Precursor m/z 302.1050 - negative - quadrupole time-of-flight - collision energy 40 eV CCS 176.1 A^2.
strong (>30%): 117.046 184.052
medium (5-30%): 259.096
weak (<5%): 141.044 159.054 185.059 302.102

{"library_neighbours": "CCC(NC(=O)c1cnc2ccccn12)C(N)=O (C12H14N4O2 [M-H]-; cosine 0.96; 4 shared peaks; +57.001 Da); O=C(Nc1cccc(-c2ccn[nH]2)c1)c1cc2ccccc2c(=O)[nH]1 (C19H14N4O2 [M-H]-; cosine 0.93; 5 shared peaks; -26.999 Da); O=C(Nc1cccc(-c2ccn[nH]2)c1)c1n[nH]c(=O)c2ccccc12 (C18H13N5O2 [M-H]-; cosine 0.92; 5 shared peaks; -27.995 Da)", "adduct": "[M-H]-", "neutral_mass": "303.1120", "candidate_formulas": "C17H13N5O (+0.9 ppm), C9H23ClN3O4P (+2.7 ppm), C8H19ClFN5O4 (+4.3 ppm), C10H22FNO6S (-9.6 ppm); 35 CHNOPSFCl formulas within 10 ppm", "formula": "C17H13N5O", "smiles": "O=C(Nc1ccc(-c2ncc[nH]2)cc1)c1ccc2nccn2c1"}
